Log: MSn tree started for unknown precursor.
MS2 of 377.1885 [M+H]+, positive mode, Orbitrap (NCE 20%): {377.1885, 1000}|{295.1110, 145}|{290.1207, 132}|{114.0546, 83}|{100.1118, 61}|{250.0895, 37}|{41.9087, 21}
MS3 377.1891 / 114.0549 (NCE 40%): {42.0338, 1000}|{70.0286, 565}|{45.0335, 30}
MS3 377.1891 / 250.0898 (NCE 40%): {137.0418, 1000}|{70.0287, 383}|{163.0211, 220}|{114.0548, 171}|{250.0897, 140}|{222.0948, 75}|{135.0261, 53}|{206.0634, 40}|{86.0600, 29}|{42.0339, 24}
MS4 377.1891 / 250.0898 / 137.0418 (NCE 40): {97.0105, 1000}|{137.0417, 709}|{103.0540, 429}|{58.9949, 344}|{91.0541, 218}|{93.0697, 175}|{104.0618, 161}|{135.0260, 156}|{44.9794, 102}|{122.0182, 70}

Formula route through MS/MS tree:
C20H29N2O3S+, minus C15H21NOS gives C5H8NO2+
C20H29N2O3S+, minus C7H13NO gives C13H16NO2S+, minus C5H7NO2 gives C8H9S+
1. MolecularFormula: C20H28N2O3S
2. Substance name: N-CYCLOHEXYL-2-(MORPHOLINE-4-CARBONYL)-4,5,6,7-TETRAHYDRO-1-BENZOTHIOPHENE-5-CARBOXAMIDE
3. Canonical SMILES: c1(C(=O)N2CCOCC2)cc2c(s1)CCC(C(=O)NC1CCCCC1)C2
